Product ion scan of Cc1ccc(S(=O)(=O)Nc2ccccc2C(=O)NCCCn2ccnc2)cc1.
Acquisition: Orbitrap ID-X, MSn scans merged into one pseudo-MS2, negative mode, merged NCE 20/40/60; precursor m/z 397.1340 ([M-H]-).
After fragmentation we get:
strong (>30%): 91.0427 [C6H5N-] 92.0506 [C6H6N-] 182.0973 246.0593 [C13H12NO2S-] 397.1339 [C20H21N4O3S-]
medium (5-30%): 63.9623 [O2S-] 67.0295 [C3H3N2-] 91.0553 [C7H7-] 106.0663 [C7H8N-] 155.0045 [C6H5NO2S-] 155.0171 [C7H7O2S-] 180.0818
weak (<5%): 90.0349 [C6H4N-] 107.0502 [C7H7O-] 154.0092 [C7H6O2S-] 179.0740
